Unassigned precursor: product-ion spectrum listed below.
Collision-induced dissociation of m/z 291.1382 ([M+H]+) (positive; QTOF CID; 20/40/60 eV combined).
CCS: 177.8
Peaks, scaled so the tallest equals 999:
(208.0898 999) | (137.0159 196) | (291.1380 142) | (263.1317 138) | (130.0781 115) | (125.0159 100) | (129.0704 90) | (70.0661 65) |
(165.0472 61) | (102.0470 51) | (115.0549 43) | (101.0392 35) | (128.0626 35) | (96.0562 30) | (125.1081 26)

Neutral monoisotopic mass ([M+H]+): 291.1382 - 1.0073 = 290.1309 Da
The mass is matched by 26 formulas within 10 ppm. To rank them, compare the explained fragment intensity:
C15H19ClN4 +3.8 ppm, 100%
C13H15FN6O +6.2 ppm, 95%
C11H20FN4O2P +0.5 ppm, 94%
C10H16F2N6O2 +2.2 ppm, 88%
Highest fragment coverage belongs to C15H19ClN4, which deviates by +3.8 ppm and has RDBE 8.
Taking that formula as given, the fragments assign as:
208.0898 C12H15ClN+, loss of C3H5N3
137.0159 C8H6Cl+, loss of C7H14N4
130.0781 C10H10+, loss of C5H10ClN4
129.0704 C10H9+, loss of C5H11ClN4
125.0159 C7H6Cl+, loss of C8H14N4; chlorobenzyl
Annotated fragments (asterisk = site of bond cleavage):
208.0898 *CN1CCC(c2ccc(Cl)cc2)CC1
125.0159 *C(*)c1ccc(Cl)cc1
Annotation: Cn1nncc1CN1CCC(c2ccc(Cl)cc2)CC1, C15H19ClN4
